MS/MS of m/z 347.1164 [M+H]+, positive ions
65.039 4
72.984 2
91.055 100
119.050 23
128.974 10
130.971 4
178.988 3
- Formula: C18H19ClN2O3
- Main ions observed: 128.974 C5H2ClO2+; 119.050 C8H7O+; 91.055 C7H7+
- Suggested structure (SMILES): c1(C(=O)NC2CCN(C(=O)c3ccc(Cl)o3)CC2)ccccc1C
- Assigned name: N-[1-(5-chlorofuran-2-carbonyl)piperidin-4-yl]-2-methylbenzamide
- Instrument: Bruker timsTOF Pro 2
- Which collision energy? 60 eV
- Collision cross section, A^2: 180.5
